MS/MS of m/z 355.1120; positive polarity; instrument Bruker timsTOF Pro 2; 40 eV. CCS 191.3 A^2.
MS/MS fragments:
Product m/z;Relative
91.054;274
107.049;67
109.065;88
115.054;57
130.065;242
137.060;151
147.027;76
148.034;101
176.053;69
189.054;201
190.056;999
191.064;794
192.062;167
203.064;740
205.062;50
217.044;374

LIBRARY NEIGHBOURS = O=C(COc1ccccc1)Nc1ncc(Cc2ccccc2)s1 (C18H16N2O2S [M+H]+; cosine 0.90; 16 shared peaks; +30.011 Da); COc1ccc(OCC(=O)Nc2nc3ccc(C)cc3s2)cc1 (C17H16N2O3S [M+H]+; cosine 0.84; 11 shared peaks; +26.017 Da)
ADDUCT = [M+H]+
FORMULA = C19H18N2O3S
FRAGMENTS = 217.044 C11H9N2OS+, 203.064 C11H11N2S+, 191.064 C10H11N2S+, 190.056 C10H10N2S+, 176.053 C10H10NS+, 137.060 C8H9O2+, 109.065 C7H9O+, 91.054 C7H7+
SMILES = COc1ccc(OCC(=O)Nc2ncc(Cc3ccccc3)s2)cc1
